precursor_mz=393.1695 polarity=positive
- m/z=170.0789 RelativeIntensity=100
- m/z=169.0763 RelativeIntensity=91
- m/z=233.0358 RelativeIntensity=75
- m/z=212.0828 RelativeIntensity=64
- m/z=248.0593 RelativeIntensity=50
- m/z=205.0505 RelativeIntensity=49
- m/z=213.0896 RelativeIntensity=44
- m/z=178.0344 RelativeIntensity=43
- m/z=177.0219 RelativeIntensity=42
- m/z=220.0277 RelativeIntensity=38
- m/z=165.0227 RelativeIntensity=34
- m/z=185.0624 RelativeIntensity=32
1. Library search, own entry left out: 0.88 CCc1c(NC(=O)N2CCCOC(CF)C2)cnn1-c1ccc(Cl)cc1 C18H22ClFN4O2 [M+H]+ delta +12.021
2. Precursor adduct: [M+H]+
3. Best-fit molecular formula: C19H25ClN4O3
4. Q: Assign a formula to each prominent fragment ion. 248.0593 C12H11ClN3O+; 177.0219 C9H6ClN2+; 169.0763 C11H9N2+
5. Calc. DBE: 9
6. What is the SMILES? c1(Cl)ccc(-n2ncc(NC(=O)N3CCOC(COCC)C3)c2CC)cc1
7. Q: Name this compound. N-[1-(4-chlorophenyl)-5-ethyl-1H-pyrazol-4-yl]-2-(ethoxymethyl)morpholine-4-carboxamide
8. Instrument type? Bruker timsTOF Pro 2
9. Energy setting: 60 eV
10. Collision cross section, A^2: 200.1
